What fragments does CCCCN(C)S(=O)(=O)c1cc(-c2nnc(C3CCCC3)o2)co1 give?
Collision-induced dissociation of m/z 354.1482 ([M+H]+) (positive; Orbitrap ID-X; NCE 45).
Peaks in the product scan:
msms <- data.frame(mz = c(57.0698, 69.0697, 78.0007, 108.0112, 134.0633, 243.0797, 258.0907, 354.1477),
  rel = c(25, 100, 15, 18, 16, 42, 32, 94),
  assignment = c("C4H9+", "C5H9+", "CH4NOS+", "C2H6NO2S+", "C5H12NOS+", NA, "C10H16N3O3S+", "C16H24N3O4S+"))
